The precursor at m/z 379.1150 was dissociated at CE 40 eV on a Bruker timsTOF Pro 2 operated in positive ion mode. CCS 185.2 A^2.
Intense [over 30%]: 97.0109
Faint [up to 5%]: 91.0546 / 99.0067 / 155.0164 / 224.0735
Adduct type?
[M+H]+
Empirical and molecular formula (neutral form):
C18H22N2O3S2
Q: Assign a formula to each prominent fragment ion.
97.0109 C5H5S+
Structure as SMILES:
Cc1ccc(S(=O)(=O)N2CCCC2C(=O)N(C)Cc2cccs2)cc1
